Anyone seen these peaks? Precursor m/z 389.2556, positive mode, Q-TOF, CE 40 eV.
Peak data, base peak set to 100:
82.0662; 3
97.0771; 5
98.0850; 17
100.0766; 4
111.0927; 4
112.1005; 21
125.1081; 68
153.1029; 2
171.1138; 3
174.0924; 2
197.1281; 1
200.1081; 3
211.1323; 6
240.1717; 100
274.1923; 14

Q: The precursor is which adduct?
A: [M+H]+
Q: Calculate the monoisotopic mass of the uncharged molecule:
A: 388.2474
Q: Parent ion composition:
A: C21H33N4O3+
Q: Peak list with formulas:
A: 274.1923 C16H24N3O+, 240.1717 C12H22N3O2+, 125.1081 C7H13N2+, 112.1005 C6H12N2+, 111.0927 C6H11N2+, 100.0766 C5H10NO+, 98.0850 C5H10N2+, 97.0771 C5H9N2+
Q: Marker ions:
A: 100.0766 = methylene-morpholinium
Q: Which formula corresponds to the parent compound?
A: C21H32N4O3
Q: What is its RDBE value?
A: 8
Q: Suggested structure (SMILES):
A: Cc1ccc(C)c(NC(=O)C(C)N2CCN(CC(=O)N3CCOCC3)CC2)c1
